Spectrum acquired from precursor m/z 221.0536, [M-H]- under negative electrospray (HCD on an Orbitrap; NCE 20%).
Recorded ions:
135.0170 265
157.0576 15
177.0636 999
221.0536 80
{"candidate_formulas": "C6H14N4OS2 (-0.1 ppm), C13H12ClF (-1.3 ppm), C11H8F2N2O (+1.8 ppm), C8H9F3N2O2 (-3.3 ppm)", "formula": "C8H9F3N2O2", "fragments": "177.0636 C7H8F3N2-, 135.0170 C4H2F3N2-", "smiles": "CC(C)n1ncc(C(=O)O)c1C(F)(F)F"}
